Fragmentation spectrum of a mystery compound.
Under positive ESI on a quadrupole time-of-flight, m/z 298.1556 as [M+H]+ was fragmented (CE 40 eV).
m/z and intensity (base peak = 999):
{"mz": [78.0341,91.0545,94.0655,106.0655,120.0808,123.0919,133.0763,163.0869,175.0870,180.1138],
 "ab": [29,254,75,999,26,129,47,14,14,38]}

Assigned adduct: [M+H]+. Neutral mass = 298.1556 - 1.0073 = 297.1483 Da.
Mass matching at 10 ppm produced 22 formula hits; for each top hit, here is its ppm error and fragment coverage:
C14H20FN3O3 -1.8 ppm, 100%
C17H19N3O2 +2.0 ppm, 100%
C12H20ClN7 +4.9 ppm, 100%
C10H16FN9O +7.2 ppm, 100%
The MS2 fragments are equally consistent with C17H19N3O2 and with C12H20ClN7; C17H19N3O2 is the formula (+2.0 ppm, RDBE 10).
So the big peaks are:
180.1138 C9H14N3O+, loss of C8H6O
133.0763 C8H9N2+, loss of C9H11NO2
123.0919 C7H11N2+, loss of C10H9NO2
106.0655 C7H8N+, loss of C10H12N2O2
94.0655 C6H8N+, loss of C11H12N2O2
91.0545 C7H7+, loss of C10H13N3O2; benzyl/tropylium
Structure: C(Cc1ccccn1)NC(=O)CNC(=O)Cc1ccccc1 (C17H19N3O2).
